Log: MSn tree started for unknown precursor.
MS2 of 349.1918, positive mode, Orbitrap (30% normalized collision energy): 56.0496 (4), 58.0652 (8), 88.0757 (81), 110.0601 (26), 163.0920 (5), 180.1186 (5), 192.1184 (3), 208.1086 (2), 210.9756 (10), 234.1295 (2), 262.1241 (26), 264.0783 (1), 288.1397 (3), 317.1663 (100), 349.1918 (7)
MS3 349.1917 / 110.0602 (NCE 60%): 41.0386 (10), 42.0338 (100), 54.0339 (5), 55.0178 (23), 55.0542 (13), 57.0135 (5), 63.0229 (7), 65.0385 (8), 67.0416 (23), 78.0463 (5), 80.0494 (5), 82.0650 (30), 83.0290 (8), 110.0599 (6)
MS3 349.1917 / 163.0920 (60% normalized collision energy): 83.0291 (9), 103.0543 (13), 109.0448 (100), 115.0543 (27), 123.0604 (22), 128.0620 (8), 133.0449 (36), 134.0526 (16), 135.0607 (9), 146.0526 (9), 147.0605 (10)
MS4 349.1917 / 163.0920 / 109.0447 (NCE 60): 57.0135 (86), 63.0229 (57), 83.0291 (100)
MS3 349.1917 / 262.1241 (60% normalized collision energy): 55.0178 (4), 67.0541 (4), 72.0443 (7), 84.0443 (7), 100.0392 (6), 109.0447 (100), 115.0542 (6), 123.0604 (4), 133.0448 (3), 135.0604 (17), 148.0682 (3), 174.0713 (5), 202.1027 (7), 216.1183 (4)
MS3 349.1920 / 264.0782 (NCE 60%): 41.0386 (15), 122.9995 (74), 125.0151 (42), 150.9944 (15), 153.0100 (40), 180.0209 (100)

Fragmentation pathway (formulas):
C19H26FN2O3+, minus C13H18FNO2 gives C6H8NO+
C19H26FN2O3+, minus C8H14N2O3 gives C11H12F+, minus C4H6 gives C7H6F+
C19H26FN2O3+, minus C4H9NO gives C15H17FNO2+
So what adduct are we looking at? [M+H]+
Best-fit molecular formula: C19H25FN2O3
Q: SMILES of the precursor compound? COCCN1CC(C(=O)N2CCCC2Cc2cccc(F)c2)CC1=O
